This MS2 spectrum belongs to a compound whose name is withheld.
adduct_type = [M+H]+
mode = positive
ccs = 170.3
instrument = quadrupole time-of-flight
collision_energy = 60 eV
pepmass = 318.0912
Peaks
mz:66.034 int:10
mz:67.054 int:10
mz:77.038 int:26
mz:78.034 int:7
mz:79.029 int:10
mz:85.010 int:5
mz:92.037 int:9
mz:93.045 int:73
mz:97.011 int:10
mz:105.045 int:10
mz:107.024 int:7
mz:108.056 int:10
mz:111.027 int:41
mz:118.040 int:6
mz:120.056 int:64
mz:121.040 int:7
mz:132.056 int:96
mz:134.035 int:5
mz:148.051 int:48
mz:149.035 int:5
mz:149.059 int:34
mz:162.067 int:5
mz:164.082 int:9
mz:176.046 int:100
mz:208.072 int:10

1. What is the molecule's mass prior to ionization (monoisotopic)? 317.0834
2. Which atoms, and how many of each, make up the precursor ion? C15H16N3O3S+
3. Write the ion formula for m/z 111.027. C6H7S+
4. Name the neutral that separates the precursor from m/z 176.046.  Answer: C7H10OS
5. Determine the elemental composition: C15H15N3O3S
6. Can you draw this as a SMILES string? COc1c(C(=O)OCCc2ccsc2)cnc2c1cnn2C
